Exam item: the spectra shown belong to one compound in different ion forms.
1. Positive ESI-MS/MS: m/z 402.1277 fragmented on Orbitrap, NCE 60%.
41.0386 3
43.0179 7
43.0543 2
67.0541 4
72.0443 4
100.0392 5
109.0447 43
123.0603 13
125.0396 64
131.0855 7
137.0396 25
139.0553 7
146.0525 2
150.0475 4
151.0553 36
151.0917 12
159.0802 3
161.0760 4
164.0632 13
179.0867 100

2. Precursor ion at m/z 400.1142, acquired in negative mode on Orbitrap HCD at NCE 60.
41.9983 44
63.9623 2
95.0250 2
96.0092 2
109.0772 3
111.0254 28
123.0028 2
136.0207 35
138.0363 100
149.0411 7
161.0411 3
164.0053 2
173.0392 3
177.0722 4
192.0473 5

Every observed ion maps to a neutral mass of 401.1204 from 402.1277 as [M+H]+; 401.1215 from 400.1142 as [M-H]-.
- What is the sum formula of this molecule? C20H20FN3O3S
- Fragment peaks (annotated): from the [M+H]+ precursor, 179.0867 C11H12FO+, 151.0553 C9H8FO+, 137.0396 C8H6FO+, 125.0396 C7H6FO+, 109.0447 C7H6F+
- Candidate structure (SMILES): CC1(C)CC(NC(=O)CCc2nc(-c3cccs3)no2)c2ccc(F)cc2O1
